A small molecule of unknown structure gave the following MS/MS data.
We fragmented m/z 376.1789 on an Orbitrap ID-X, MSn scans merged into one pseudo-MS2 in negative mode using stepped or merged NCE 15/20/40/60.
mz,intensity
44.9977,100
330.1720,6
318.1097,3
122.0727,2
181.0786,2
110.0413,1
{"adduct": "[M+HCOO]-", "precursor_ion": "C18H23FN5O3-", "formula": "C17H22FN5O", "rdbe": "9", "smiles": "Cc1nccc(CNC(=O)NC(C)c2cc(F)ccc2N(C)C)n1", "name": "1-{1-[2-(dimethylamino)-5-fluorophenyl]ethyl}-3-[(2-methylpyrimidin-4-yl)methyl]urea"}
